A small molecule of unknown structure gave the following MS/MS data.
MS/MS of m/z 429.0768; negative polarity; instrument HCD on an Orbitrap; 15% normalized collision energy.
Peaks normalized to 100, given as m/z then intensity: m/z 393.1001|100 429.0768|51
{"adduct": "[M+Cl]-", "formula": "C18H17F3N4OS", "smiles": "Cc1nn(CCNC(=O)c2ccc(C(F)(F)F)nc2)c(C)c1-c1ccsc1"}
